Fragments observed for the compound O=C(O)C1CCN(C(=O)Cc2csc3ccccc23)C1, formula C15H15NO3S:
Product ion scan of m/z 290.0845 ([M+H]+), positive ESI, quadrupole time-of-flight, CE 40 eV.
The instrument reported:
abundant, over 30%:
147.0275
less abundant, 5 to 30%:
98.0607, 116.0716
low abundance, up to 5%:
70.0658
CCS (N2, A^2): 165.5
